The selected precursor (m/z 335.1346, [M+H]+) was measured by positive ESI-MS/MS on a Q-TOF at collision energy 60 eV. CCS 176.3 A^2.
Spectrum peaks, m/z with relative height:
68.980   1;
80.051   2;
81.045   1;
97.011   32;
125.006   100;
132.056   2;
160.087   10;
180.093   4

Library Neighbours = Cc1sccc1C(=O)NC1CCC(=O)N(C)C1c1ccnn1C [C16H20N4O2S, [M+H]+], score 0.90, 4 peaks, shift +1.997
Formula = C16H19FN4OS
Fragments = 180.093 C9H11FN3+; 160.087 C9H10N3+; 125.006 C6H5OS+
Smiles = Cc1cscc1C(=O)N(C)CC1CC(F)CN1c1cccnn1
Name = N-{[(2S,4S)-4-fluoro-1-(pyridazin-3-yl)pyrrolidin-2-yl]methyl}-N,4-dimethylthiophene-3-carboxamide
